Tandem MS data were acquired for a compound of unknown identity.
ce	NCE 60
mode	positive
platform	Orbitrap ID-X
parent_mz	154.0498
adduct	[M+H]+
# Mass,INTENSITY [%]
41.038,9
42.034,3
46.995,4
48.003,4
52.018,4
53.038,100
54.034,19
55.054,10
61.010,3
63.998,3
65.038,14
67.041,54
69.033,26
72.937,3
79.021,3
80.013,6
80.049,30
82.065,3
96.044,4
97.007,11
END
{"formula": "C7H7NO3", "smiles": "O=C(O)c1ncc(C2CC2)o1", "name": "5-Cyclopropyloxazole-2-carboxylic acid"}
